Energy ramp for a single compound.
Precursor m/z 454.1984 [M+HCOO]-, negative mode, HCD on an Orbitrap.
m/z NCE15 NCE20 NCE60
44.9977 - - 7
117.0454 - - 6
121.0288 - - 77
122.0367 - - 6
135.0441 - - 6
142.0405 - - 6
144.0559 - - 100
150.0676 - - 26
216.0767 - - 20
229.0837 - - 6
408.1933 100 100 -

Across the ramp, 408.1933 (C23H26N3O4-) is the base peak at the low end and 144.0559 (C8H6N3-) at the high end.
1. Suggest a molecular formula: C23H27N3O4
2. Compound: ethyl 4-{[2-(3,4-diethoxyphenyl)ethyl]amino}quinazoline-2-carboxylate
3. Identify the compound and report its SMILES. CCOC(=O)c1nc(NCCc2ccc(OCC)c(OCC)c2)c2ccccc2n1
